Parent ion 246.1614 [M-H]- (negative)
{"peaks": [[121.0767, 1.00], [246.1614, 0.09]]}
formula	C14H21N3O
smiles	CCC1(CNC(=O)Nc2c(C)cncc2C)CC1
name	1-(3,5-dimethylpyridin-4-yl)-3-[(1-ethylcyclopropyl)methyl]urea
instrument	Bruker timsTOF Pro 2
collision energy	20 eV
ccs	163.8
